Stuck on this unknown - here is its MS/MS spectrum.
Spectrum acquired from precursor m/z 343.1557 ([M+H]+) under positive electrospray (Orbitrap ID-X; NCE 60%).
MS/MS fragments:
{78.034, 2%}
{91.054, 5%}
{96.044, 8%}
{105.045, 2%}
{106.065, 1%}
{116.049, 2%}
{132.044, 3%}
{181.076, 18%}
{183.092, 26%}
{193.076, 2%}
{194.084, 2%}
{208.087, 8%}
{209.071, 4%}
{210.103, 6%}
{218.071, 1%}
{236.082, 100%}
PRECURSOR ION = C21H19N4O+
FRAGMENTS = 236.082 C14H10N3O+; 210.103 C13H12N3+; 208.087 C13H10N3+
DIAGNOSTIC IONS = 91.054 = benzyl/tropylium
FORMULA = C21H18N4O
SMILES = O=C(NCc1ccccc1)Nc1c(-c2ccccc2)nc2ccccn12
NAME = 1-BENZYL-3-{2-PHENYLIMIDAZO[1,2-A]PYRIDIN-3-YL}UREA
